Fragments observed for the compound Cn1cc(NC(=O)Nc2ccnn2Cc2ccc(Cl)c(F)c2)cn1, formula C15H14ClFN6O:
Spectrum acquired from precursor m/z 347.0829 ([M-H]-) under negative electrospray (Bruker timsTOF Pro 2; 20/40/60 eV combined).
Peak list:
**dominant, above 30% of base peak** 224.040 [C10H8ClFN3-]
**intermediate, 5-30%** 81.033 / 94.041 [C4H4N3-] / 128.992 [C6H3ClF-] / 183.014
**minor, below 5%** 108.985 [C6H2Cl-] / 153.987
CCS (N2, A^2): 183.6
